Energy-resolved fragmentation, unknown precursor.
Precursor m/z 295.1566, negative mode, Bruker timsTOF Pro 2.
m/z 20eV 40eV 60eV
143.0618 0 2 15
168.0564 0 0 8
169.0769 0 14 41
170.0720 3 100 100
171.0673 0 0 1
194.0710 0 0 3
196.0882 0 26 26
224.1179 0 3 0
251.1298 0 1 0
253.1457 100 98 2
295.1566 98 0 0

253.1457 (C15H17N4-) is most intense at low collision energy but is overtaken by 170.0720 (C10H8N3-) at high collision energy.
- Anyone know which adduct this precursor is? [M-H]-
- Formula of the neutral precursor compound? C17H20N4O
- SMILES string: c1ccc(-c2cc(NC3CCN(C(C)=O)CC3)ncn2)cc1
